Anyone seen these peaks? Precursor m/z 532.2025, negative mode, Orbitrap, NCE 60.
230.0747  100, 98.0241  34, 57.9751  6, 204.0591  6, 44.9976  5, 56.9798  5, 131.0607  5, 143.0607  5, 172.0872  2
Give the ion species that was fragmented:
[M+HCOO]-
Neutral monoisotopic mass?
487.2042
From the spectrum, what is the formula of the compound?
C27H29N5O2S
Deduce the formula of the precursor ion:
C28H30N5O4S-
Fragment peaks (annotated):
230.0747 C12H12N3S-, 204.0591 C10H10N3S-, 98.0241 C4H4NO2-
Anyone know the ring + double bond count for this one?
16
Which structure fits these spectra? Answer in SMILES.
Cc1ccc2[nH]cc(CCNC(=O)CCC(=O)N3CCSc4c3c(C)nn4-c3ccccc3)c2c1
